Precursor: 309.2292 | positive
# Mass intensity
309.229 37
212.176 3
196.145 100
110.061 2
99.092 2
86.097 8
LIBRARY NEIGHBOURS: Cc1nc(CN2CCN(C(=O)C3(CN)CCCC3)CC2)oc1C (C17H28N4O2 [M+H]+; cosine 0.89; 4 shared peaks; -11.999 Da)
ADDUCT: [M+H]+
CANDIDATE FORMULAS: C16H28N4O2 (+2.3 ppm), C11H29ClN8 (+5.0 ppm), C13H32N4O2S (-8.7 ppm); 10 CHNOPSFCl formulas within 10 ppm
FORMULA: C16H28N4O2
GROUPS: amide; primary amine; tertiary amine; piperazine
SMILES: Cc1nc(CN2CCN(C(=O)C(N)C(C)(C)C)CC2)oc1C
INSTRUMENT: Bruker timsTOF Pro 2
COLLISION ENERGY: 20 eV
CCS: 171.8
